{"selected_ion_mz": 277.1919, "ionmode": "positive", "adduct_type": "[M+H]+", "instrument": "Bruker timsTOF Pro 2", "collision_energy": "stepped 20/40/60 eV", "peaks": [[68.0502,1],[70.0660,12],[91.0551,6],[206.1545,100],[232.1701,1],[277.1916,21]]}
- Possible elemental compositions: C13H25FN2O3 (-1.1 ppm), C14H29O3P (-2.9 ppm), C16H24N2O2 (+3.1 ppm), C9H21FN8O (+8.6 ppm); 8 CHNOPSFCl formulas within 10 ppm
- Top-ranked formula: C16H24N2O2
- Which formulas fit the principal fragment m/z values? 206.1545 C13H20NO+, 91.0551 C7H7+, 70.0660 C4H8N+
- Candidate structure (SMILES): NC(C)C(=O)N1CCC(OCCCc2ccccc2)C1
